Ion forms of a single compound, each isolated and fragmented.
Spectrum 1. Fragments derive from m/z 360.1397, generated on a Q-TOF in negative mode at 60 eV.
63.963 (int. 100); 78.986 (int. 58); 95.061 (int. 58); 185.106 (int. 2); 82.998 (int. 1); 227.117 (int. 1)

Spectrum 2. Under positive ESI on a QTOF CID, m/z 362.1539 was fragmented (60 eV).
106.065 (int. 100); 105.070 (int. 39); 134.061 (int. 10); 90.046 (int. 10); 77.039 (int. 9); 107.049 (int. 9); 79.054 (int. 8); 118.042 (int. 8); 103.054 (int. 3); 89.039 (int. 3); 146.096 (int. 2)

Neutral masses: 361.1470 from 360.1397 as [M-H]-, 361.1466 from 362.1539 as [M+H]+.
Q: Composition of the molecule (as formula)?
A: C18H23N3O3S
Q: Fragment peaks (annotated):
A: from the [M-H]- precursor, 95.061 C5H7N2-, 78.986 CH3O2S-, 63.963 O2S-
Q: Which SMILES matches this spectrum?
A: Cc1cc(C)n(Cc2ccc(C(=O)NC3(C)CCS(=O)(=O)C3)cc2)n1
